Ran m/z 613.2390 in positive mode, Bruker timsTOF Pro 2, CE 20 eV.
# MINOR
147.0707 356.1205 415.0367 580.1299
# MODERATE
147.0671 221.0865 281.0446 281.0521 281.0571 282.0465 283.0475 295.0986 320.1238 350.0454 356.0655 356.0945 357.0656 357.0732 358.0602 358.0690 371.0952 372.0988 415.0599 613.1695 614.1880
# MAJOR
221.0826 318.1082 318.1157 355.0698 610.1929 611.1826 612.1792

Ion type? [2M+Na]+. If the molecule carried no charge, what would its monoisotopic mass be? 295.1242. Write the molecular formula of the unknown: C15H21NO3S. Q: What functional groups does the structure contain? carboxylic acid; amide; piperidine; thiophene. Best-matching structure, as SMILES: O=C(O)CCC1CCCN(C(=O)CCc2ccsc2)C1.
